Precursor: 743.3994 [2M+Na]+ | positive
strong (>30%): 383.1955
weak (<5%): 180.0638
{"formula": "C20H28N2O4", "groups": "alcohol, urea, benzene ring, piperidine", "smiles": "O=C(NCC1CCC(CO)O1)N1CCCC2OC(c3ccccc3)CC21", "instrument": "Bruker timsTOF Pro 2", "collision_energy": "40 eV", "ccs": "261.2"}
